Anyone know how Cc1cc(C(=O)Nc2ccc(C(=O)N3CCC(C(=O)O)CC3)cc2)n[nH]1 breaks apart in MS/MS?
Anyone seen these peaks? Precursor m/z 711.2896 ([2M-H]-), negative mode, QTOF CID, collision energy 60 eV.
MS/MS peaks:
157.077 7 C10H9N2-
227.119 5
229.098 7 C13H13N2O2-
247.109 6 C13H15N2O3-
268.146 32
271.109 7
273.087 9 C14H13N2O4-
312.136 82
355.141 100 C18H19N4O4-
